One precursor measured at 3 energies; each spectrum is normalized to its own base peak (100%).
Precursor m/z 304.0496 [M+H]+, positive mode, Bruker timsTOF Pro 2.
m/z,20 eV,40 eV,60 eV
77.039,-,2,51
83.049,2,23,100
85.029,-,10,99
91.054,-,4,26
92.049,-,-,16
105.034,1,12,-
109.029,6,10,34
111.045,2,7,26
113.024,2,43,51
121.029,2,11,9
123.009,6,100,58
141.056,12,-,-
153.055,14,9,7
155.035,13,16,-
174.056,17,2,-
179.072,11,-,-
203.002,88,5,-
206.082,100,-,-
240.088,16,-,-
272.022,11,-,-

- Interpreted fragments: 272.022 C10H10NO6S+, 203.002 C7H7O5S+, 141.056 C7H9O3+, 123.009 C6H3O3+, 121.029 C7H5O2+, 111.045 C6H7O2+, 109.029 C6H5O2+, 85.029 C4H5O2+
- what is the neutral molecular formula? C11H13NO7S
- Molecular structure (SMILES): COC(=O)c1cc(S(=O)(=O)N2CC(C(=O)O)C2)oc1C
